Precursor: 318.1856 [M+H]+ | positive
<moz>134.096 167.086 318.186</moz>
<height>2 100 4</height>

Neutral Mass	317.1780
Formula	C22H23NO
Fragments	167.086 C13H11+
Smiles	c1cccc(C(O)C(C)NCc2ccc(-c3ccccc3)cc2)c1
Instrument	Orbitrap ID-X
Collision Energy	20% (normalized)
